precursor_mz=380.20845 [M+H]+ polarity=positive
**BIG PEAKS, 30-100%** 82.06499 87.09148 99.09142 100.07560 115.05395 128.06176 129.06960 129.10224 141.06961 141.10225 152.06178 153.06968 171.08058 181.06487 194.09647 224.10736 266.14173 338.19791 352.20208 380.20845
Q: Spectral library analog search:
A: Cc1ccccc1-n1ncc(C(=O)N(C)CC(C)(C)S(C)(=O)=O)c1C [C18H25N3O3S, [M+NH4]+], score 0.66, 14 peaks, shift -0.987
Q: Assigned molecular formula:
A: C21H25N5O2
Q: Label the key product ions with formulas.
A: 171.08058 C12H11O+, 153.06968 C12H9+, 129.10224 C6H13N2O+, 87.09148 C4H11N2+, 82.06499 C5H8N+
Q: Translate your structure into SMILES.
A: C(C)(=O)N1CCN(Cc2cn(CCOc3cccc4ccccc34)nn2)CC1
Q: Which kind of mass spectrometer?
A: Orbitrap ID-X
Q: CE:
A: stepped or merged NCE 20/30/60
